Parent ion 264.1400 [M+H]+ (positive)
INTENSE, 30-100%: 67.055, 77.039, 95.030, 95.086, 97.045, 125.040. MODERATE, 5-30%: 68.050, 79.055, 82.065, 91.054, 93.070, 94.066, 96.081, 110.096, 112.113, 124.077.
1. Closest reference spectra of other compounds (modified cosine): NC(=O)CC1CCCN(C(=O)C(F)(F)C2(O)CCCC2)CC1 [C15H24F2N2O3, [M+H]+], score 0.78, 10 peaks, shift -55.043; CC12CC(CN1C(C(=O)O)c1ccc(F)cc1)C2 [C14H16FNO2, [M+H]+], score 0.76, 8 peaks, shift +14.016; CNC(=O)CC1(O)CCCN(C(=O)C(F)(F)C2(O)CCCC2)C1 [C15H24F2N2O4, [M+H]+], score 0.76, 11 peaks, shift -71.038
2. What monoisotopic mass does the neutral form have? 263.1322
3. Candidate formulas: C15H18FNO2 (+2.2 ppm), C12H19F2NO3 (-2.2 ppm), C10H19ClFN5 (+5.4 ppm), C8H15F2N7O (+8.0 ppm), C10H21N3O3S (+9.0 ppm); 9 CHNOPSFCl formulas within 10 ppm
4. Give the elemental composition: C15H18FNO2
5. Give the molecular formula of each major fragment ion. 125.040 C7H6FO+, 97.045 C6H6F+, 96.081 C6H10N+, 95.086 C7H11+, 95.030 C6H4F+, 93.070 C7H9+, 77.039 C6H5+, 67.055 C5H7+
6. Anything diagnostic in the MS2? 77.039 = phenyl
7. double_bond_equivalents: 7
8. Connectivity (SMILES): O=C(COc1ccccc1F)NC(C1CC1)C1CC1
9. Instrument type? Bruker timsTOF Pro 2
10. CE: 40 eV
11. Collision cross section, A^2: 159.2
